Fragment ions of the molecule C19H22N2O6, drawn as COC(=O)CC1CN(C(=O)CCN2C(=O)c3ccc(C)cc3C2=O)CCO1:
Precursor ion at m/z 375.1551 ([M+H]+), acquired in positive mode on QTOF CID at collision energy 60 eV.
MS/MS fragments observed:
174.056   100.0; 147.045   22.5; 146.060   3.0; 144.045   4.2;
119.049   8.0; 118.042   2.3; 116.049   2.4; 99.044   5.0;
91.054   8.7; 86.060   3.9
Collision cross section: 190.6
